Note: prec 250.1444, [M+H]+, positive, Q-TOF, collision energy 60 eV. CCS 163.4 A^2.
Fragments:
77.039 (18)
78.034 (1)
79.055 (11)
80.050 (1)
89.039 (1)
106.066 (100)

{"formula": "C14H19NO3", "smiles": "COC(=O)Cc1ccc(NC(=O)CC(C)C)cc1", "name": "methyl 2-[4-(3-methylbutanamido)phenyl]acetate"}
